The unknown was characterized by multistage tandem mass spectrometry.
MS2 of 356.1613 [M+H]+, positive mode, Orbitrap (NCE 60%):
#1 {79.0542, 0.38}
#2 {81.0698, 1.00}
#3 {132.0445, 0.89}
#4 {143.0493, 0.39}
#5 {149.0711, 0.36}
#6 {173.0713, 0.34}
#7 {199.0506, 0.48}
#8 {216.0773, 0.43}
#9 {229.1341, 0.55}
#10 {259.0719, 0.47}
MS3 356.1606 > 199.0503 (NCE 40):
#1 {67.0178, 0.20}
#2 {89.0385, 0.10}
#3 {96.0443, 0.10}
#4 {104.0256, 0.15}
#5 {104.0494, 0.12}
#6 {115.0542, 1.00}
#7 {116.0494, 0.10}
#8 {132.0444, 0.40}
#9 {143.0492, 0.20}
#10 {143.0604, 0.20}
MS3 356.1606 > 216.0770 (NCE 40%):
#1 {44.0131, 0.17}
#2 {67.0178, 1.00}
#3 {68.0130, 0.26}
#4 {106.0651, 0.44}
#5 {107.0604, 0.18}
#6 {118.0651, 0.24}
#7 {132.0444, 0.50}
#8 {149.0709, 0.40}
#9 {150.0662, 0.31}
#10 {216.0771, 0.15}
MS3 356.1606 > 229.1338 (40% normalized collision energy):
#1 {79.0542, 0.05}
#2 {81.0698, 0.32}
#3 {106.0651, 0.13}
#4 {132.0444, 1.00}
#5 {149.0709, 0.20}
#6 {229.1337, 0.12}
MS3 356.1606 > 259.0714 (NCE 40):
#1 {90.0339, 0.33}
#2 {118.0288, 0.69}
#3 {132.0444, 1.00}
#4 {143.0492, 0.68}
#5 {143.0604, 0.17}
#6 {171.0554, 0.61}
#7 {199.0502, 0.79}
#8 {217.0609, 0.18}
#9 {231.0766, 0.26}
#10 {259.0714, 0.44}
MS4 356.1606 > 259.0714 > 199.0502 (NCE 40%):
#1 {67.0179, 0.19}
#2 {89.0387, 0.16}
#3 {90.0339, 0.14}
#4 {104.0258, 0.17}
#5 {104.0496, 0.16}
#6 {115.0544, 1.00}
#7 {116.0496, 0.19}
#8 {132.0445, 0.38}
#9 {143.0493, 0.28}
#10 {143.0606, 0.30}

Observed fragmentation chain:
C19H22N3O4+ -(C8H15NO2)-> C11H7N2O2+
C19H22N3O4+ -(C8H12O2)-> C11H10N3O2+
C19H22N3O4+ -(C6H11N)-> C13H11N2O4+ -(C2H4O2)-> C11H7N2O2+
{"formula": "C19H21N3O4", "smiles": "COC(=O)Cc1cc(=O)n(-c2ccc(C(=O)N3C4CCC3CC4)cc2)[nH]1"}
